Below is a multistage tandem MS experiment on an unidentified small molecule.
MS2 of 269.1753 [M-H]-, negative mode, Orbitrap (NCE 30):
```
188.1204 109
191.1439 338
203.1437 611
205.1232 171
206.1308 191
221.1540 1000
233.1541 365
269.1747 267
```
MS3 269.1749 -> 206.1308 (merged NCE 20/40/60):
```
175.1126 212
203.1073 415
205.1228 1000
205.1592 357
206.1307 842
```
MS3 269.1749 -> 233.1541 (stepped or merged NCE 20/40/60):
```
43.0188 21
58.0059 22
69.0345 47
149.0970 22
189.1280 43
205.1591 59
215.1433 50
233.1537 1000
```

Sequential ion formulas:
C15H25O4- -(C2H7O2)-> C13H18O2-
C15H25O4- -(H4O2)-> C15H21O2-
{"formula": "C15H26O4", "np_class": "Terpenoids > Sesquiterpenoids > Drimane sesquiterpenoids", "smiles": "CC1(C)CCCC2(C)C1C(O)C=C(CO)C2(O)CO", "name": "12-Hydroxy-6-epi-albrassitriol", "main_genus": "Aspergillus"}
